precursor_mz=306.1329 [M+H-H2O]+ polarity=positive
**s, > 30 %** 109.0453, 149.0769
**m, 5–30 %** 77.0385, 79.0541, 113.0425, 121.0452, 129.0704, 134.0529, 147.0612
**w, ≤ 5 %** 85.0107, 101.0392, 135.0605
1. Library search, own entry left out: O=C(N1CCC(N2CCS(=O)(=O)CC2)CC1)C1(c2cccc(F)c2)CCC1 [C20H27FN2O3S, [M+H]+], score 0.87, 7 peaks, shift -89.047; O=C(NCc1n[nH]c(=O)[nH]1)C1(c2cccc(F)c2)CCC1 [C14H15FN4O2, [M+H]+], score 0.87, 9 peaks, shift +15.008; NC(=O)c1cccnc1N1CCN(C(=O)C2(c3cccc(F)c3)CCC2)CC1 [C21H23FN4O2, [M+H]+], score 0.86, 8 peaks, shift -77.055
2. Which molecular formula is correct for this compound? C17H22FNO2S
3. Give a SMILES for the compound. O=C(NCC1(O)CCSCC1)C1(c2cccc(F)c2)CCC1
4. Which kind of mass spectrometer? Bruker timsTOF Pro 2
5. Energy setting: 40 eV
6. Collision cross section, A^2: 171.4
